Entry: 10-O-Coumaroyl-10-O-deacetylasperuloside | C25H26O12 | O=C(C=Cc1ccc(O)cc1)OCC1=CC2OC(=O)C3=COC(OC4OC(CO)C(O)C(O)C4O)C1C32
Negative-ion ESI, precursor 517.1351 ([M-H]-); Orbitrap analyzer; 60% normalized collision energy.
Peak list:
# abundant (over 30%)
119.0500 [C8H7O-]	147.0448 [C9H7O2-]
# less abundant (5 to 30%)
59.0135 [C2H3O2-]	117.0344 [C8H5O-]	145.0293 [C9H5O2-]	163.0399 [C9H7O3-]
